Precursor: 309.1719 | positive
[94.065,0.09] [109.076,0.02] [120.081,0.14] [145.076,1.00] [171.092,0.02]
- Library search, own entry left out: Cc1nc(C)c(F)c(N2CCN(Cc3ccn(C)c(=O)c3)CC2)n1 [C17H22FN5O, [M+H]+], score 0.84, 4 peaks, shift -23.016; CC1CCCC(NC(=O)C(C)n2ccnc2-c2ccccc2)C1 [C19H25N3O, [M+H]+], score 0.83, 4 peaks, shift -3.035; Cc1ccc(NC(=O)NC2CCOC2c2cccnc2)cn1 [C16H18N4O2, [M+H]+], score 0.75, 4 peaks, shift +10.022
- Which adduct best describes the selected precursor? [M+H]+
- Monoisotopic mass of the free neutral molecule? 308.1637
- Formula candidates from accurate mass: C15H21FN4O2 (-0.7 ppm), C18H20N4O (+3.0 ppm), C14H28O5S (-3.6 ppm), C8H18F2N10O (+4.3 ppm), C16H30Cl2O (-8.9 ppm); 23 CHNOPSFCl formulas within 10 ppm
- what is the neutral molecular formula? C18H20N4O
- Proposed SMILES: c1cn(C(C)C(=O)NCCn2cccc2)c(-c2ccccc2)n1
- Instrument: Bruker timsTOF Pro 2
- Collision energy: 40 eV
- Collision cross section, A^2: 171.4
